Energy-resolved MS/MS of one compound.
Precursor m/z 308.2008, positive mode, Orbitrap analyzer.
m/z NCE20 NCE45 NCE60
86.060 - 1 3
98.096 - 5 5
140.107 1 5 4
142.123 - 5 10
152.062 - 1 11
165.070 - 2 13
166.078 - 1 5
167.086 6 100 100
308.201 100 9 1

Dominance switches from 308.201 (C21H26NO+) to 167.086 (C13H11+) across the collision energy range.
Q: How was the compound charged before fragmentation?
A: [M+H]+
Q: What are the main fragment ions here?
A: 167.086 C13H11+; 165.070 C13H9+
Q: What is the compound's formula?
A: C21H25NO
Q: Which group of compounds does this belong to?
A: Benzene and substituted derivatives / Diphenylmethanes
Q: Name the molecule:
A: benztropine
Q: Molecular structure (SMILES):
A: CN1C2CCC1CC(OC(c1ccccc1)c1ccccc1)C2
